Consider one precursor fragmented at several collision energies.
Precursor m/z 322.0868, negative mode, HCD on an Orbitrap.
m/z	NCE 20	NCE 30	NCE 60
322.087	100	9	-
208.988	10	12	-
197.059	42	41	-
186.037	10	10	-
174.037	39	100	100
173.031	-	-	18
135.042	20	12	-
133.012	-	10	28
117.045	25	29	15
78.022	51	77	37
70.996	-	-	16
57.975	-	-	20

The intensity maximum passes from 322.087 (C15H12N7S-) at low energy to 174.037 (C10H8NS-) at high energy.
{"adduct": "[M-H]-", "fragments": "174.037 C10H8NS-, 173.031 C10H7NS-, 135.042 C4H3N6-", "formula": "C15H13N7S", "smiles": "n1c(NCCc2nc(-c3ccccc3)cs2)ccc2nnnn12"}
